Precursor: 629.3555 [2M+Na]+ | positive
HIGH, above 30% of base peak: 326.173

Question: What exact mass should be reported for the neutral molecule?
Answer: 303.1834
Question: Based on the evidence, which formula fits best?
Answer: C18H25NO3
Question: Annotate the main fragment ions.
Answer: 326.173 C18H25NNaO3+
Question: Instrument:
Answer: Bruker timsTOF Pro 2
Question: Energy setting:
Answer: stepped 20/40/60 eV
Question: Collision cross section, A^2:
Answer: 262.5
